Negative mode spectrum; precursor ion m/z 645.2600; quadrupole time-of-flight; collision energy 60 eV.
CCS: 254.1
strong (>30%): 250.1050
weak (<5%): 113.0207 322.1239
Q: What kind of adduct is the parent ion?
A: [2M-H]-
Q: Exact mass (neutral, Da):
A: 323.1333
Q: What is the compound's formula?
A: C17H19F2NO3
Q: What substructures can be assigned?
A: carboxylic acid, amide, benzene ring, aryl fluoride
Q: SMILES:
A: O=C(O)CCN(Cc1ccc(F)c(F)c1)C(=O)C1CC1C1CC1
